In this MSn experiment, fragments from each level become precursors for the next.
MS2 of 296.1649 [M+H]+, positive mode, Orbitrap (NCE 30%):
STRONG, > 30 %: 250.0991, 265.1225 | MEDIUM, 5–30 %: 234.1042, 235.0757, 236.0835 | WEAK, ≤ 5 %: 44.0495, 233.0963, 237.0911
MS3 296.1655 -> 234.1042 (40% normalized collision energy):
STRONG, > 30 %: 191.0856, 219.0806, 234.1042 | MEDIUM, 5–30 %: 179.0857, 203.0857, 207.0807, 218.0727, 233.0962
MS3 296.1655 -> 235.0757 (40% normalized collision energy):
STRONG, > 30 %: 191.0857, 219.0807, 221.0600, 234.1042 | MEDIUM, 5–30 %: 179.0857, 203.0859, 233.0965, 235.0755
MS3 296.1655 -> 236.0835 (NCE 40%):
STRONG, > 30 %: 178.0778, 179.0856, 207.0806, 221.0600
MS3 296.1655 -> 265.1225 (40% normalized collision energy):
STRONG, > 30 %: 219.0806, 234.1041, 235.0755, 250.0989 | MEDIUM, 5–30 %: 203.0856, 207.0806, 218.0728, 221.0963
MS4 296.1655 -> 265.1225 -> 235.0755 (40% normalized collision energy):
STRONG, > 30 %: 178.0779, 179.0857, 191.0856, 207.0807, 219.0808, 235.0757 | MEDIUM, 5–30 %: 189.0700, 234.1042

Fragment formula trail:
C19H22NO2+ -(C2H8NO)-> C17H14O+
C19H22NO2+ -(C3H11N)-> C16H11O2+
C19H22NO2+ -(C3H10N)-> C16H12O2+
C19H22NO2+ -(CH5N)-> C18H17O2+ -(C2H6)-> C16H11O2+
Anyone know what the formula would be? C19H21NO2. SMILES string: COc1cc2c3c(c1OC)-c1ccccc1CC3N(C)CC2. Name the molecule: Nuciferine. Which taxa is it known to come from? Nelumbo nucifera, Colubrina faralaotra, among others.
